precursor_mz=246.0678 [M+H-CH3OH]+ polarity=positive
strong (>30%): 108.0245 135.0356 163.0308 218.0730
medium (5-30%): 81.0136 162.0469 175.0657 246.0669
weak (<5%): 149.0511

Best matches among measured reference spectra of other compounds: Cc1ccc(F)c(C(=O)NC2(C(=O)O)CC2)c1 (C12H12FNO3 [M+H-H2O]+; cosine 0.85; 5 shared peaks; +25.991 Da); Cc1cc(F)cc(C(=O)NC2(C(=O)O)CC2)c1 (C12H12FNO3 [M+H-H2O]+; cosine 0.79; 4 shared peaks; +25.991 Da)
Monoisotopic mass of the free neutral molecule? 277.0863
Write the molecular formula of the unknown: C13H12FN3O3
Peak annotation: 218.0730 C11H9FN3O+; 163.0308 C8H4FN2O+; 162.0469 C8H5FN3+; 135.0356 C7H4FN2+
Compound: methyl 1-(6-fluoro-1H-1,3-benzodiazole-4-amido)cyclopropane-1-carboxylate
SMILES: COC(=O)C1(NC(=O)c2cc(F)cc3[nH]cnc23)CC1
Instrument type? Bruker timsTOF Pro 2
Collision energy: 20/40/60 eV combined
CCS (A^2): 151.1
